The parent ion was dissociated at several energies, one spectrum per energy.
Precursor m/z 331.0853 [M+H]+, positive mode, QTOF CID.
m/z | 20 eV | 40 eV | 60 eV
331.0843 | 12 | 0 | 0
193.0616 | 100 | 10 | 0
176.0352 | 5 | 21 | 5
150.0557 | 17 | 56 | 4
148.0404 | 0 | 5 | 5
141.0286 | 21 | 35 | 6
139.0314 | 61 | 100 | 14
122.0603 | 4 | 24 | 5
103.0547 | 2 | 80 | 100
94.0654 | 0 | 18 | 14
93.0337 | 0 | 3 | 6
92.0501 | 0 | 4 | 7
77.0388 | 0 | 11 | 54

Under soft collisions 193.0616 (C9H9N2O3+) leads; under hard collisions 103.0547 (C8H7+) leads.
FRAGMENTS	193.0616 C9H9N2O3+, 176.0352 C9H6NO3+, 150.0557 C8H8NO2+, 139.0314 C8H8Cl+, 122.0603 C7H8NO+, 103.0547 C8H7+, 94.0654 C6H8N+, 77.0388 C6H5+
FORMULA	C17H15ClN2O3
SMILES	CC(NC(=O)c1ccc2c(c1)NC(=O)CO2)c1cccc(Cl)c1
